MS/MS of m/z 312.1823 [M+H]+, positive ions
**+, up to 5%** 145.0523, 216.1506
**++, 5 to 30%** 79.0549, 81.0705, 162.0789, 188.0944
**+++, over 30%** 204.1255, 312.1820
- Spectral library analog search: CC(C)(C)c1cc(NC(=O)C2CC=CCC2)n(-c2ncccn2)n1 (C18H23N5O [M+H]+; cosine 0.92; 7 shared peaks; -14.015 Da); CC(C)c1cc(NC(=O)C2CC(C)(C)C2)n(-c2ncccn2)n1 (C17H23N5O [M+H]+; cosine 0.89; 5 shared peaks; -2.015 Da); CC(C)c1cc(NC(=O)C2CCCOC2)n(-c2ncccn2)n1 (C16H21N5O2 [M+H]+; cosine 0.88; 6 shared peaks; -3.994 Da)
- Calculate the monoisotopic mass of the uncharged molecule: 311.1746
- Give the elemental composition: C17H21N5O
- What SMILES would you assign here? CC(C)c1cc(NC(=O)C2CC=CCC2)n(-c2ncccn2)n1
- Which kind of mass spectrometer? Bruker timsTOF Pro 2
- Which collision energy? 20/40/60 eV combined
- CCS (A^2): 178.0
